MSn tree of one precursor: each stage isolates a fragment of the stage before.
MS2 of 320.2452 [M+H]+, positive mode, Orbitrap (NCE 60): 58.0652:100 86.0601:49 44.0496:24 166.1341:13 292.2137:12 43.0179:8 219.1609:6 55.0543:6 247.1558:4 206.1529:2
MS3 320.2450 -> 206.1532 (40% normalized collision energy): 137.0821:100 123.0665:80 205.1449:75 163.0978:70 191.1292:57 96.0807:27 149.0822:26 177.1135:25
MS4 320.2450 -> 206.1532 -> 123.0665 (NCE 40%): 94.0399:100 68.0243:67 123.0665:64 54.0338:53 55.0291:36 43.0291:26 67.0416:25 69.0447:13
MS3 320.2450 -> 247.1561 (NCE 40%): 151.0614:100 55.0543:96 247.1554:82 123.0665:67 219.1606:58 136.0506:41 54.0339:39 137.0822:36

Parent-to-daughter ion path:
C17H30N5O+ -(C4H11N)-> C13H19N4O+
MolecularFormula: C17H29N5O
In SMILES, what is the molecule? CC1CC(C)CN(c2nnc(C3CCC3)n2CC(=O)N(C)C)C1
